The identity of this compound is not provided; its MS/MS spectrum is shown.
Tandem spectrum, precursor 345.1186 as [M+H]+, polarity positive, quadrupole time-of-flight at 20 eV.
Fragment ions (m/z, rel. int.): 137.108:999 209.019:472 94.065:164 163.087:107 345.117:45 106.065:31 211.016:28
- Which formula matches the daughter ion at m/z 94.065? C6H8N+
- Elemental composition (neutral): C17H17FN4OS
- Write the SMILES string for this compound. Cc1c(F)ccc2sc(NC(=O)N(C)CCc3ccccn3)nc12
- Annotated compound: 3-(5-fluoro-4-methyl-1,3-benzothiazol-2-yl)-1-methyl-1-[2-(pyridin-2-yl)ethyl]urea
